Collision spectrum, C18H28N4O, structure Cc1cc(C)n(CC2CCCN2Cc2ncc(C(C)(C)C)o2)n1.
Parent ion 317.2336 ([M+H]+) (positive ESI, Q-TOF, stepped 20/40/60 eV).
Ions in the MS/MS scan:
+++ (30-100%): 96.0815 221.1655 317.2341 | ++ (5-30%): 79.0545 81.0577 84.0810 94.0659 138.0922 192.1503 | + (0-5%): 68.0497 80.0497 109.0769
